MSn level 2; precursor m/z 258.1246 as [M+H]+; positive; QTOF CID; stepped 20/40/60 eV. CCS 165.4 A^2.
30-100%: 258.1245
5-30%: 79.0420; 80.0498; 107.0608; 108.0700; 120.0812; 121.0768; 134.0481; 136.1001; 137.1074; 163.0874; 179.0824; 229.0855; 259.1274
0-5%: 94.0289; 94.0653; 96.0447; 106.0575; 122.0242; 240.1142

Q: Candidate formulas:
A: C12H20NO3P (-2.9 ppm), C14H15N3O2 (+3.5 ppm), C6H20ClN7S (-6.3 ppm), C9H21FNO4P (-7.4 ppm), C7H12FN9O (+9.5 ppm); 17 CHNOPSFCl formulas within 10 ppm
Q: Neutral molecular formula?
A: C14H15N3O2
Q: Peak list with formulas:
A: 121.0768 C7H9N2+, 108.0700 C6H8N2+, 107.0608 C6H7N2+
Q: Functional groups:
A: amide; pyridine
Q: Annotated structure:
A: CCC(NC(=O)c1ncccc1O)c1ccncc1
